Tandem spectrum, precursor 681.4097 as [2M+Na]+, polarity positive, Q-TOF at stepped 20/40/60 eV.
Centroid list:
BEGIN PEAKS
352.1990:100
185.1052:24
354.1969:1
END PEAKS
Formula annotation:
C19H27N3O2
Report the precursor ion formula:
C38H54N6NaO4+
Unsaturation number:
8
Which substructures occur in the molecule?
urea; pyridine; pyrrolidine
Assigned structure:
Cc1cccc(C2CCCN2C(=O)NC2CCOC(C3CC3)C2)n1
